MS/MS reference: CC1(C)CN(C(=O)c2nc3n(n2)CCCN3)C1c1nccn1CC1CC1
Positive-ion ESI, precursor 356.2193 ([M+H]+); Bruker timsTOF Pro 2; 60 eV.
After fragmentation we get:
(81.0451 3)
(95.0607 3)
(108.0684 8)
(121.0764 6)
(123.0306 22)
(123.0920 94)
(135.0918 6)
(136.0993 3)
(151.0618 100)
(169.0727 3)
(177.1389 12)
